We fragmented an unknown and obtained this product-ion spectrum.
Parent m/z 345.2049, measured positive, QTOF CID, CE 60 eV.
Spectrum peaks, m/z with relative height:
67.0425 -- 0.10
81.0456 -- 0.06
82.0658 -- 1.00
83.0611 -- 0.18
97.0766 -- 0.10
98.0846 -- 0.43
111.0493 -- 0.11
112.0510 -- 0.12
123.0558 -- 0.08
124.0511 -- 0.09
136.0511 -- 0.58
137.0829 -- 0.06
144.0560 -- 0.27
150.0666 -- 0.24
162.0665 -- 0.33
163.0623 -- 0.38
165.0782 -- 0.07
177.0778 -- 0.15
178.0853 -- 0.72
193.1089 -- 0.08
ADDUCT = [M+H]+
FORMULA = C17H24N6O2
SMILES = CC(C)Oc1nccnc1N1CCN(C)C(c2nc(C3CC3)no2)C1
